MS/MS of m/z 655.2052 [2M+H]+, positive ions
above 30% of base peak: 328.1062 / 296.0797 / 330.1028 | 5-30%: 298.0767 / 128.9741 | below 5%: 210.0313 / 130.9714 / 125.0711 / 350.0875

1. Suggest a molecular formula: C14H18ClN3O4
2. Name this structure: (3aR,7aS)-5-(2-chlorofuran-3-carbonyl)-1-(2-methoxyethyl)-octahydro-1H-imidazo[4,5-c]pyridin-2-one
3. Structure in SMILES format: C1(=O)NC2CN(C(=O)c3ccoc3Cl)CCC2N1CCOC
4. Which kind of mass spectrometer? Bruker timsTOF Pro 2
5. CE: 20/40/60 eV combined
6. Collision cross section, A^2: 236.1
